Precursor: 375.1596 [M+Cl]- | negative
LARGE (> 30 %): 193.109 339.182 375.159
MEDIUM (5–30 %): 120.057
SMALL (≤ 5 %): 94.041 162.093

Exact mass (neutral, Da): 340.1899
Candidate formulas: C10H26FN8O2P (+0.5 ppm), C19H24N4O2 (+0.8 ppm), C13H29ClN4O4 (+7.2 ppm), C11H25FN6O5 (+9.3 ppm); 38 CHNOPSFCl formulas within 10 ppm
What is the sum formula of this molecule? C19H24N4O2
Proposed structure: Cc1ccccc1CCC(=O)NC1CCOCC1Nc1ccncn1
State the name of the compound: 3-(2-methylphenyl)-N-[(3S,4S)-3-[(pyrimidin-4-yl)amino]oxan-4-yl]propanamide
MS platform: Bruker timsTOF Pro 2
Collision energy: 20/40/60 eV combined
Collision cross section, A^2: 190.1
